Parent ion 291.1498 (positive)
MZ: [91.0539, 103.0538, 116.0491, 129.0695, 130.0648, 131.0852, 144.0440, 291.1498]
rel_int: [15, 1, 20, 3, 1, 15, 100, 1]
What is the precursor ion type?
[M+H]+
Formula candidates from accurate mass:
C19H18N2O (+2.1 ppm), C18H23ClO (-4.2 ppm), C11H22N4O3S (+4.3 ppm); 12 CHNOPSFCl formulas within 5 ppm
State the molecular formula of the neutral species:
C19H18N2O
Any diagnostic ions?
91.0539 = benzyl/tropylium
Report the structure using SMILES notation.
c1ccc(C#N)c(C)c1C(=O)N1CCC(c2ccccc2)C1
Which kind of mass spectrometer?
Orbitrap ID-X
Energy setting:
NCE 45
